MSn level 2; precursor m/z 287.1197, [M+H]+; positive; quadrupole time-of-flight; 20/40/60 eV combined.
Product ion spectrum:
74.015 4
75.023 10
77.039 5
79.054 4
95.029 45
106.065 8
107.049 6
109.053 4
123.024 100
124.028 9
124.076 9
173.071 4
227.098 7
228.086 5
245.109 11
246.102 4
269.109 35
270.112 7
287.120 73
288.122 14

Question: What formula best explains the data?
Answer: C16H15FN2O2
Question: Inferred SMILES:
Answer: Cc1c(NC(C)=O)cccc1NC(=O)c1ccccc1F
